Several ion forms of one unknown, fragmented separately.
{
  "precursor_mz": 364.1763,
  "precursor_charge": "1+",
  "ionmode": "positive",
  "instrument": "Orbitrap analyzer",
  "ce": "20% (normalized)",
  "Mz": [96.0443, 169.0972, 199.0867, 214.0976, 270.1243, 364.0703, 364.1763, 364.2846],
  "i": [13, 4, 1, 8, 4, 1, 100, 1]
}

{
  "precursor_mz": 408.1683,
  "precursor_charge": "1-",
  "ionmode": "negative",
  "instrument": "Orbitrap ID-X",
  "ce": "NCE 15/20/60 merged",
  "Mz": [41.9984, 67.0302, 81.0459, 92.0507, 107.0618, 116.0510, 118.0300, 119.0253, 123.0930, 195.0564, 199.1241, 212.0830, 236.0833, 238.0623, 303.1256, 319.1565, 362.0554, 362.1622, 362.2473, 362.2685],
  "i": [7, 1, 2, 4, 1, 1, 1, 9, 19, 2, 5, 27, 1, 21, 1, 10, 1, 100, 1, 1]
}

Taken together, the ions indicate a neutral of 363.1690 from 364.1763 as [M+H]+; 363.1701 from 408.1683 as [M+HCOO]-.
1. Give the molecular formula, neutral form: C20H21N5O2
2. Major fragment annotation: from the [M+H]+ precursor, 270.1243 C15H16N3O2+; 214.0976 C12H12N3O+
3. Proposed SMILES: CC(C)(C)c1cc(C(=O)Nc2cccc(C(=O)Nc3ccncc3)c2)n[nH]1
